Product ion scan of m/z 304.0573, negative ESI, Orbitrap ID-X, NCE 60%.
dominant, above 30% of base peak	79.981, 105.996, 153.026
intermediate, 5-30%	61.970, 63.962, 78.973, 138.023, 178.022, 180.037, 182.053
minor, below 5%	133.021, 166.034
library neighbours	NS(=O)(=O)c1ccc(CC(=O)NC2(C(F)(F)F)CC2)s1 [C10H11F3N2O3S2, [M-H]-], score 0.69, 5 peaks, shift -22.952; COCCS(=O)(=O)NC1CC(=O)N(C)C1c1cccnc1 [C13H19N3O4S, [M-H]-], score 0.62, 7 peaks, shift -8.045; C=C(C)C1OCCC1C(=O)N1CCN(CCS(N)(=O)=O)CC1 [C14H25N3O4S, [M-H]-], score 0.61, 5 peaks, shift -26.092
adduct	[M-H]-
formula	C11H13F2N3O3S
precursor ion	C11H12F2N3O3S-
smiles	COCCS(=O)(=O)NCc1nc2c(F)c(F)ccc2[nH]1
